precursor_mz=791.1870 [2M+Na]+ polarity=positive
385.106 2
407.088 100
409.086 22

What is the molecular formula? C19H17ClN4O3
What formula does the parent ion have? C38H34Cl2N8NaO6+
Which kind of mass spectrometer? Bruker timsTOF Pro 2
Which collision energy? 40 eV
Collision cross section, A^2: 269.4
